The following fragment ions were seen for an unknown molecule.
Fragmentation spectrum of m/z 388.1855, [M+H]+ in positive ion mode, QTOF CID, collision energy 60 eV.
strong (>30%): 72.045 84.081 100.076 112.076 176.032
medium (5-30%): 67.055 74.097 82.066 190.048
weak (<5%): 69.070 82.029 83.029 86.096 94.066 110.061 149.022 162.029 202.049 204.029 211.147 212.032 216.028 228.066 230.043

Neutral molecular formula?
C18H24F3N3O3
Output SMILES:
CCN(CC)C(=O)N1CCCC(C(=O)Nc2ccc(OC(F)(F)F)cc2)C1
